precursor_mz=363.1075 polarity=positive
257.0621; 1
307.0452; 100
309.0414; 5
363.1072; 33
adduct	[M+Na]+
candidate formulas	C12H19F3N4O2S (+0.6 ppm), C9H18ClFN8O3 (+2.5 ppm), C9H18ClF5N6 (-5.5 ppm), C19H20ClF3 (-6.7 ppm), C16H20O8 (+7.2 ppm); 71 CHNOPSFCl formulas within 10 ppm
formula	C12H19F3N4O2S
fragments	307.0452 C8H11F3N4NaO2S+
smiles	CC(C)(C)S(=O)CCNC(=O)Nc1cnn(CC(F)(F)F)c1
instrument	Bruker timsTOF Pro 2
collision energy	20 eV
ccs	185.3
